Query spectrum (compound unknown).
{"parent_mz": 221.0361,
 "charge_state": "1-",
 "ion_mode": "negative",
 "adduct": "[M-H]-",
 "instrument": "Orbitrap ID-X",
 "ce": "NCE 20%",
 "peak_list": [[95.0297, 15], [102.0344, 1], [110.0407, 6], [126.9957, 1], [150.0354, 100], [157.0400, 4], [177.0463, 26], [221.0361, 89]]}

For [M-H]- the neutral molecule weighs 221.0361 + 1.0073 = 222.0434.
Note: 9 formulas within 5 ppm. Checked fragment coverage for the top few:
C8H9F3N2S -2.2 ppm, 14%
C10H7FN2O3 -3.1 ppm, 100%
C10H10ClF3 +4.8 ppm, 10%
Fragment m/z 177.0463 (C9H6FN2O-) is derivable from C10H7FN2O3 only; C8H9F3N2S lacks the atoms for it.
C10H7FN2O3 is favoured by the fragmentation data (-3.1 ppm; RDBE 8).
Subformula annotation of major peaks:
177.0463 C9H6FN2O-, loss of carbon dioxide (CO2)
157.0400 C9H5N2O-, loss of CHFO2
95.0297 C6H4F-, loss of C4H2N2O3
Putative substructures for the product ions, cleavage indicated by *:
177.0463 *c1nn(-c2ccccc2F)cc1O
157.0400 *c1ccccc1-n1cc(O)c(*)n1
95.0297 *c1ccccc1F
Output: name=1-(2-fluorophenyl)-4-hydroxy-1H-pyrazole-3-carboxylic acid; formula=C10H7FN2O3; smiles=O=C(O)c1nn(-c2ccccc2F)cc1O
Positional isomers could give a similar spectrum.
